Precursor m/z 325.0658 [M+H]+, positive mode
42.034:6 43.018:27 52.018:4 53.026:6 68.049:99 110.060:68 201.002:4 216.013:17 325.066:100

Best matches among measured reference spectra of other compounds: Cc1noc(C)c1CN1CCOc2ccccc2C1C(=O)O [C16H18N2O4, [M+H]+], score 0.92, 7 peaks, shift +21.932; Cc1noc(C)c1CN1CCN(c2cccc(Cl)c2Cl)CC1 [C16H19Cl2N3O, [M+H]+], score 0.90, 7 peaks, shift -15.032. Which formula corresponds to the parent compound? C13H17BrN4O. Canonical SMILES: c1(C)noc(C)c1CN1CC(Cn2cc(Br)cn2)C1. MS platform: Orbitrap ID-X, MSn scans merged into one pseudo-MS2. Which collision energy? NCE 20/30/40/45/60 merged.
